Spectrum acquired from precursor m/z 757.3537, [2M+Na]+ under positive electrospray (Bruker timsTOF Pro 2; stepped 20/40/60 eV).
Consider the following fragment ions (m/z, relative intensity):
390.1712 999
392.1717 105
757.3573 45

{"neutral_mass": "367.1817", "formula": "C19H29NO4S", "fragments": "390.1712 C19H29NNaO4S+", "rdbe": "6"}
